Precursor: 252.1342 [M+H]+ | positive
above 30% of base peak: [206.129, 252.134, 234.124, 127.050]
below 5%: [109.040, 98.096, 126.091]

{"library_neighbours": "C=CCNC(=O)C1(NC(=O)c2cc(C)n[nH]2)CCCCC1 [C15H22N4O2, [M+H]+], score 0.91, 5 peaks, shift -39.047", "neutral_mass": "251.1270", "formula": "C12H17N3O3", "fragments": "234.124 C12H16N3O2+, 206.129 C11H16N3O+, 109.040 C5H5N2O+", "groups": "carboxylic acid, amide, piperidine, imidazole", "smiles": "Cn1cnc(C(=O)N2CCCC(C)(C(=O)O)C2)c1", "instrument": "Orbitrap ID-X", "collision_energy": "NCE 20"}
